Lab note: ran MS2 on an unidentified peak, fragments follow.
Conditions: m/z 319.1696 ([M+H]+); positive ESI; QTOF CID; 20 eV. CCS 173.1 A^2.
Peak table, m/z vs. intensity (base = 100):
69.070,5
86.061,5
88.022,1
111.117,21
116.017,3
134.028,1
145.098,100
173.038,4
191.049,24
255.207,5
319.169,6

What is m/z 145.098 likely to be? C6H13N2O2+. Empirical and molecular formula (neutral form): C14H26N2O4S. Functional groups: amide; sulfonamide; morpholine. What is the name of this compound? 4-[(3,5-dimethylcyclohexyl)sulfonyl]-N-methylmorpholine-2-carboxamide. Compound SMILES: CNC(=O)C1CN(S(=O)(=O)C2CC(C)CC(C)C2)CCO1.
